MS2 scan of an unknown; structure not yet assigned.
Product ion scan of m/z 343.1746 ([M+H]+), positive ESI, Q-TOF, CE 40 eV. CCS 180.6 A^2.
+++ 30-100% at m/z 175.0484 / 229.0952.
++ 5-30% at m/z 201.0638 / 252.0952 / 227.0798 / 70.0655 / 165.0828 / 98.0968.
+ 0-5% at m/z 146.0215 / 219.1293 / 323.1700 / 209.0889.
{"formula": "C16H21F3N4O", "name": "2-(cyclopropylamino)-N-{1-[5-(trifluoromethyl)pyridin-2-yl]piperidin-4-yl}acetamide", "smiles": "O=C(CNC1CC1)NC1CCN(c2ccc(C(F)(F)F)cn2)CC1"}
